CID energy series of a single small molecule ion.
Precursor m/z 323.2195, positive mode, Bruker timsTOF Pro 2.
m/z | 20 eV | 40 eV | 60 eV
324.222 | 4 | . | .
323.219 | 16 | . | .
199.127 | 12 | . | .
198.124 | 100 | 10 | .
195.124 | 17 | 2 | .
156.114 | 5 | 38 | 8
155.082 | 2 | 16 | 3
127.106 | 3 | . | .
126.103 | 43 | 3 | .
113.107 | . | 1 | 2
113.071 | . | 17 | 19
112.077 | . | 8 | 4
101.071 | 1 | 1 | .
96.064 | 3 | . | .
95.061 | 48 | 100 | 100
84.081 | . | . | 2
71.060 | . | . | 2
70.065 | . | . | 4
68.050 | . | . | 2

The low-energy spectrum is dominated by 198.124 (C9H16N3O2+), the high-energy spectrum by 95.061 (C5H7N2+).
{"adduct": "[M+H]+", "formula": "C15H26N6O2", "smiles": "CC(=O)N1CCN(CCNC(=O)N(C)Cc2cnn(C)c2)CC1"}
